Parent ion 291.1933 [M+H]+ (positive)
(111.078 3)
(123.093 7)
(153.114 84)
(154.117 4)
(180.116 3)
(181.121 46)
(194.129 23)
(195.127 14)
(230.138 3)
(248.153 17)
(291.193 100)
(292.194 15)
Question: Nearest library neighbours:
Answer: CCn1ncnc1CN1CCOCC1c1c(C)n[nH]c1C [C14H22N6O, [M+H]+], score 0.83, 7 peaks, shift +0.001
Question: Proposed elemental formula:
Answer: C14H22N6O
Question: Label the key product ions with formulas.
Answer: 248.153 C12H18N5O+, 195.127 C9H15N4O+, 153.114 C7H13N4+, 123.093 C7H11N2+
Question: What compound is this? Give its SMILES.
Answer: CCc1nc(CN2CCOCC2c2c(C)n[nH]c2C)n[nH]1
Question: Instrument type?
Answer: Bruker timsTOF Pro 2
Question: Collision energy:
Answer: 20 eV
Question: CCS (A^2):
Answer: 168.9
